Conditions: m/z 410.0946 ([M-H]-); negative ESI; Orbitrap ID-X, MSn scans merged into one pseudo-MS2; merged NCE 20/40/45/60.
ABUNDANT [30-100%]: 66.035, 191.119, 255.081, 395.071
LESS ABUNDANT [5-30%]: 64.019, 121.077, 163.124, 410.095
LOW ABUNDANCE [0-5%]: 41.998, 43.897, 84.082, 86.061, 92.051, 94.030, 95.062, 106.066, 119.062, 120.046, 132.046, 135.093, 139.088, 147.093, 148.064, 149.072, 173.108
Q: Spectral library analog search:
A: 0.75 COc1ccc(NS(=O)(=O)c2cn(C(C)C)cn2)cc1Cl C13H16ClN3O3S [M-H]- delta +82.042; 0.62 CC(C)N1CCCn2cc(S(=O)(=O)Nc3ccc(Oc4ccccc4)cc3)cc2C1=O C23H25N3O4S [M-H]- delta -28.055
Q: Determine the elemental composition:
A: C18H22ClN3O4S
Q: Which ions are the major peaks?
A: 395.071 C17H18ClN3O4S-, 255.081 C11H15N2O3S-, 191.119 C11H15N2O-
Q: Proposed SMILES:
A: O=S(=O)(Nc1ccc(OC)c(Cl)c1)c1cc2n(c1)CCCN(C(C)C)C2=O
Q: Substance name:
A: N-(3-CHLORO-4-METHOXYPHENYL)-1-OXO-2-(PROPAN-2-YL)-1H,2H,3H,4H,5H-PYRROLO[1,2-A][1,4]DIAZEPINE-8-SULFONAMIDE
